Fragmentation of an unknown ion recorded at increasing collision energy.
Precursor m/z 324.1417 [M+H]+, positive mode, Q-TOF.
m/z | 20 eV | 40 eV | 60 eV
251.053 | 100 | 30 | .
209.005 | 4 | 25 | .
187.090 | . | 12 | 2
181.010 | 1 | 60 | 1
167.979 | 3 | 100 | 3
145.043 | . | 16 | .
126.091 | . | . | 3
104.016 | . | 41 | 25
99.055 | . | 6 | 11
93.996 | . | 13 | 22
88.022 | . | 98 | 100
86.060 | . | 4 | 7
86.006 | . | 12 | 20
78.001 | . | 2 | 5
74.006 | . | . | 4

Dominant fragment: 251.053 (C8H15N2O3S2+) at low energy, 88.022 (C3H6NS+) at high energy.
Formula: C12H25N3O3S2
Name: N-methyl-3-[methyl(propan-2-yl)sulfamoyl]-N-(propan-2-yl)-1,3-thiazolidine-4-carboxamide
Smiles: CC(C)N(C)C(=O)C1CSCN1S(=O)(=O)N(C)C(C)C
